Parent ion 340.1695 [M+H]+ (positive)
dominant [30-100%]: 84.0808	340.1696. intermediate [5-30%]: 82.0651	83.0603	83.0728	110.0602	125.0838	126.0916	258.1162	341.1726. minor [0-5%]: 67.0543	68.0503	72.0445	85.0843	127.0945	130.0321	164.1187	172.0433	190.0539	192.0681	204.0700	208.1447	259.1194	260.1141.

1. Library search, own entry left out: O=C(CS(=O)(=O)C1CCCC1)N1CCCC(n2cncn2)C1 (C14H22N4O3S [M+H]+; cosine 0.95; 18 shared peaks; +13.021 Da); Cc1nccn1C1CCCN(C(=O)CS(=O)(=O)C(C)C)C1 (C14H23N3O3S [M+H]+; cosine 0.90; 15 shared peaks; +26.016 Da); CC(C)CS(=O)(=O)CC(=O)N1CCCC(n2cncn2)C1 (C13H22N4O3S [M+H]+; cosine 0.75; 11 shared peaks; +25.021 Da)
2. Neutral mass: 339.1617
3. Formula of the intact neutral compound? C16H25N3O3S
4. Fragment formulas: 258.1162 C12H20NO3S+; 126.0916 C7H12NO+; 125.0838 C7H11NO+; 84.0808 C5H10N+; 83.0603 C4H7N2+
5. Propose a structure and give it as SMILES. Cc1nccn1C1CCCN(C(=O)CS(=O)(=O)C2CCCC2)C1
6. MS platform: Bruker timsTOF Pro 2
7. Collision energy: stepped 20/40/60 eV
8. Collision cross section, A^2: 177.8
